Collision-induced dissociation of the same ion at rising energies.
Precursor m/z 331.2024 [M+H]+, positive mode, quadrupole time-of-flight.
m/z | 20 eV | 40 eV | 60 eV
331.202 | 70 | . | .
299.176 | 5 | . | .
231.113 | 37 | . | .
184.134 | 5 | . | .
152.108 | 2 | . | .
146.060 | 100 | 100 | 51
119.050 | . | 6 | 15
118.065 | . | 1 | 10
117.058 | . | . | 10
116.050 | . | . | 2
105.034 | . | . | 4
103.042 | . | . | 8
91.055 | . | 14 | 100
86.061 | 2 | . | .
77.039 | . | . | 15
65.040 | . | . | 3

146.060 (C9H8NO+) dominates at low energy and 91.055 (C7H7+) at high energy.
Exercise: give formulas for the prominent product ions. 231.113 C13H15N2O2+, 146.060 C9H8NO+, 119.050 C8H7O+, 118.065 C8H8N+, 91.055 C7H7+, 77.039 C6H5+. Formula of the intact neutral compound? C19H26N2O3. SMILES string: COc1ccc(CN2CCOCC2C2CCCC2OC)cc1C#N.
